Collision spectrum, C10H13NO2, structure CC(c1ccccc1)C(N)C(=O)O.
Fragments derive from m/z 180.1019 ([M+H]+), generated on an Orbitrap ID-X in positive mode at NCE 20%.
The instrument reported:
strong (>30%): 134.096
medium (5-30%): 57.033 107.049 117.070 135.080 180.102
weak (<5%): 91.054
